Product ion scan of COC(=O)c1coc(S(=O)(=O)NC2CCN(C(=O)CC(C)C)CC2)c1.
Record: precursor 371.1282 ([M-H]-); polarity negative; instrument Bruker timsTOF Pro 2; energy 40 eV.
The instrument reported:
65.0038,59 / 80.0150,230 / 99.0091,23 / 100.0766,55 / 124.0041,173 / 125.0245,999 / 139.0277,564 / 287.0708,202 / 371.1296,121
Ion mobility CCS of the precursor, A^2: 196.5
